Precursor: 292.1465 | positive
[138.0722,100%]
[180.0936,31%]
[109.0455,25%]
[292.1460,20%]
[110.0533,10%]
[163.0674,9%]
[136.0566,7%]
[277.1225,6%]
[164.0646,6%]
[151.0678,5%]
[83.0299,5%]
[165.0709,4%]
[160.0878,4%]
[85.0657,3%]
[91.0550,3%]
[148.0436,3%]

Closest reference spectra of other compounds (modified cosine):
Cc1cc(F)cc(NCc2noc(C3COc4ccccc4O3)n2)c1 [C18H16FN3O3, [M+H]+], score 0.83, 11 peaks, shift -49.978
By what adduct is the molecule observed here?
[M+H]+
Candidate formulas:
C8H18FN9S (+0.8 ppm), C15H18FN3O2 (+3.2 ppm), C9H20F3N3O4 (-4.7 ppm), C10H19ClFN7 (+6.1 ppm), C18H17N3O (+7.1 ppm); 19 CHNOPSFCl formulas within 10 ppm
Molecular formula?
C15H18FN3O2
Formula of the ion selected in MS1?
C15H19FN3O2+
Any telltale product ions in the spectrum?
109.0455 = fluorobenzyl
Substructures:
aniline nitrogen, benzene ring, aryl fluoride
Propose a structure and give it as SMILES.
Cc1cc(F)cc(NCc2noc(C3CCOCC3)n2)c1
Title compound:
3-fluoro-5-methyl-N-{[5-(oxan-4-yl)-1,2,4-oxadiazol-3-yl]methyl}aniline
Instrument:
Bruker timsTOF Pro 2
Collision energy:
stepped 20/40/60 eV
Collision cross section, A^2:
174.8
